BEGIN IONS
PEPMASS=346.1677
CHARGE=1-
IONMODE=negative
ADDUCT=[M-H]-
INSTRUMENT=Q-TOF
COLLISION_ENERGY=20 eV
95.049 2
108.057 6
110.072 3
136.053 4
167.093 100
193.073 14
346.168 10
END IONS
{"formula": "C17H22FN5O2", "rdbe": "9", "groups": "amide, urea, benzene ring, pyrazole, aryl fluoride", "name": "2-[3-({[(1R)-1-(3-fluoro-4-methylphenyl)ethyl]carbamoyl}amino)-5-methyl-1H-pyrazol-1-yl]-N-methylacetamide", "smiles": "CNC(=O)Cn1nc(NC(=O)NC(C)c2ccc(C)c(F)c2)cc1C"}
